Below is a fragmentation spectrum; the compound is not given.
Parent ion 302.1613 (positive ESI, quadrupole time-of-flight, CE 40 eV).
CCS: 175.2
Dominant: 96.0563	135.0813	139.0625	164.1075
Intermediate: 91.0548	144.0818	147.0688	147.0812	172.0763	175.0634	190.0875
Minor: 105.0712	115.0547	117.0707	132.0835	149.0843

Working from [M+H]+: M = 302.1613 - 1.0073 = 301.1540 Da.
23 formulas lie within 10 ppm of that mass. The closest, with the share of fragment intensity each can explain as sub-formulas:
C15H19N5O2 +0.5 ppm, 99%
C12H20FN5O3 -3.3 ppm, 89%
C10H20ClN9 +3.3 ppm, 93%
C13H24N3O3P -5.0 ppm, 89%
C13H18F3N5 +8.6 ppm, 95%
Top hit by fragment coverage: C15H19N5O2 [+0.5 ppm, RDBE 9]
Going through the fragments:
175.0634 C8H7N4O+, loss of C7H13NO
164.1075 C10H14NO+, loss of C5H6N4O
139.0625 C5H7N4O+, loss of C10H13NO
135.0813 C9H11O+, loss of C6H9N5O
96.0563 C4H6N3+, loss of C11H14N2O2
Record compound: 5-methoxy-N-[(1-methyl-1H-1,2,4-triazol-5-yl)methyl]-1,2,3,4-tetrahydroisoquinoline-2-carboxamide [C15H19N5O2] COc1cccc2c1CCN(C(=O)NCc1ncnn1C)C2
